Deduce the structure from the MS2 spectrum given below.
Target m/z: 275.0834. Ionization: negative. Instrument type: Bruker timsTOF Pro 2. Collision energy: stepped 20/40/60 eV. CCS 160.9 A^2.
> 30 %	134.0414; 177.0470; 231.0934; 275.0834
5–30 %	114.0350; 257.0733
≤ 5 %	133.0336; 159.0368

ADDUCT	[M-H]-
PRECURSOR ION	C14H12FN2O3-
FRAGMENTS	257.0733 C14H10FN2O2-; 231.0934 C13H12FN2O-; 177.0470 C9H6FN2O-; 134.0414 C8H5FN-; 114.0350 C8H4N-
FORMULA	C14H13FN2O3
RDBE	9
GROUPS	carboxylic acid; amide; benzene ring; indole; pyrrolidine; aryl fluoride
SMILES	O=C(O)C1CCN(C(=O)c2cc3cc(F)ccc3[nH]2)C1
NAME	1-(5-fluoro-1H-indole-2-carbonyl)pyrrolidine-3-carboxylic acid
